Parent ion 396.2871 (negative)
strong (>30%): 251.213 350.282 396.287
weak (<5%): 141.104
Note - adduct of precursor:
[M+HCOO]-
MolecularFormula:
C20H37N3O2
Best-matching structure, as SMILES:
CC(C)CNC(=O)N1CCCC(CC(=O)NC2CCCCCCC2)C1
Instrument:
Bruker timsTOF Pro 2
CE:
stepped 20/40/60 eV
Collision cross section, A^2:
202.6
